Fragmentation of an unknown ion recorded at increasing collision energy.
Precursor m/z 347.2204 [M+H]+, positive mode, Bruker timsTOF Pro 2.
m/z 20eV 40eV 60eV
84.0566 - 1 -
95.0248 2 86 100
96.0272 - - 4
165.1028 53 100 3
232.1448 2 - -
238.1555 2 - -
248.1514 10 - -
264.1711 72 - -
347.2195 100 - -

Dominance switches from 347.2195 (C17H27N6O2+) to 95.0248 (C4H3N2O+) across the collision energy range.
Question: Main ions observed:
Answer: 264.1711 C14H22N3O2+; 165.1028 C9H13N2O+; 95.0248 C4H3N2O+
Question: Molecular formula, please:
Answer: C17H26N6O2
Question: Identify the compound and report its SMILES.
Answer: CCC(CC)n1ccc(C(=O)N2CC(OC)CC2c2nncn2C)n1
